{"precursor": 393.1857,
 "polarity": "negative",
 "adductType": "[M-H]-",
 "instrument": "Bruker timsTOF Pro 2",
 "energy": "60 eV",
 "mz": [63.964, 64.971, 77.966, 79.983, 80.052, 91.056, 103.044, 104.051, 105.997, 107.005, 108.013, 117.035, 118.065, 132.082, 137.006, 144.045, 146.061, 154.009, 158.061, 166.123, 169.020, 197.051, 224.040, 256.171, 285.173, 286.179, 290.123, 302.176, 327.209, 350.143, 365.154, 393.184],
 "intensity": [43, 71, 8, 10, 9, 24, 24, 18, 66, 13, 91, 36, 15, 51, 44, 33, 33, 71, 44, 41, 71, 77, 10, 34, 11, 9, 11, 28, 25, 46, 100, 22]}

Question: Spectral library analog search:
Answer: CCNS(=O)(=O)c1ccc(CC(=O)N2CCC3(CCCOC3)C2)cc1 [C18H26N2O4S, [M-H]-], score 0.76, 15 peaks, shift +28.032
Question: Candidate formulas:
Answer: C20H30N2O4S (+0.9 ppm), C15H25F3N6O3 (-2.7 ppm), C22H32Cl2N2 (-3.2 ppm), C17H28F6O3 (-3.3 ppm), C22H28F2O4 (-6.6 ppm); 87 CHNOPSFCl formulas within 10 ppm
Question: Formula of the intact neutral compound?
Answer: C20H30N2O4S
Question: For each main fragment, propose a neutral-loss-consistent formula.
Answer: 365.154 C18H25N2O4S-; 197.051 C9H11NO2S-; 169.020 C7H7NO2S-; 108.013 C2H6NO2S-; 64.971 HO2S-
Question: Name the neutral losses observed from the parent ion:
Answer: C2H4 (ethylene) to 365.154
Question: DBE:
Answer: 7
Question: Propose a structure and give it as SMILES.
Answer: CCNS(=O)(=O)c1ccc(CC(=O)N2CCC(C3CCCOC3)CC2)cc1
